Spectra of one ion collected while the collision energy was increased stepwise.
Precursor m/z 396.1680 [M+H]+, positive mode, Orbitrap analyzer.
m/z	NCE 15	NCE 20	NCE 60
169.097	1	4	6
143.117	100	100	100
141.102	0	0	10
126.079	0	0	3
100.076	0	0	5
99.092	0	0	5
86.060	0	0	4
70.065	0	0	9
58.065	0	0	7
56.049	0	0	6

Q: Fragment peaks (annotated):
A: 143.117 C7H15N2O+, 141.102 C7H13N2O+
Q: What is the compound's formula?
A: C19H26ClN3O4
Q: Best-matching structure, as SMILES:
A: C1CCOC1COc1ccc(Cl)cc1NC(=O)N1CCN2CCOCC2C1
